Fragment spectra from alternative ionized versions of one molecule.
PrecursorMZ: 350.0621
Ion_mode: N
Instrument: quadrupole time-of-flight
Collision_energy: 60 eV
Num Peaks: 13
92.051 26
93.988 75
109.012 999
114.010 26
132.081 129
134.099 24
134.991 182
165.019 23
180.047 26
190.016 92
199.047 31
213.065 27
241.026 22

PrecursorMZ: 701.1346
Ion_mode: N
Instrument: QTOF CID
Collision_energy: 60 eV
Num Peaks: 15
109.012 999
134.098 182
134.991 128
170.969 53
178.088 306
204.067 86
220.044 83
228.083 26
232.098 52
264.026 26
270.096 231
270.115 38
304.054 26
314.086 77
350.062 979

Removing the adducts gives 351.0694 from 350.0621 as [M-H]-, 351.0709 from 701.1346 as [2M-H]-.
Provide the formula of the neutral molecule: C17H18ClNO3S. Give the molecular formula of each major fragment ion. from the [2M-H]- precursor, 350.062 C17H17ClNO3S-, 270.096 C16H16NOS-, 178.088 C10H12NO2-, 134.098 C9H12N-, 109.012 C6H5S-. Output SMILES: CC(Cc1ccc(NC(=O)CCc2ccc(Cl)s2)cc1)C(=O)O. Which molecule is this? 3-{4-[3-(5-chlorothiophen-2-yl)propanamido]phenyl}-2-methylpropanoic acid.
